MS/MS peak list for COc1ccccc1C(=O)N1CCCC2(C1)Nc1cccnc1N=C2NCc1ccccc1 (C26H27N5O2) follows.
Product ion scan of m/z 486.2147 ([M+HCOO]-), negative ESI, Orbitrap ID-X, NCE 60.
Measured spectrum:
44.998	23
80.051	9
93.035	6
118.041	100
132.045	8
136.040	68
162.056	9
170.072	6
172.088	18
184.088	6
186.104	20
198.091	13
213.115	48
223.099	9
301.109	23
333.135	48
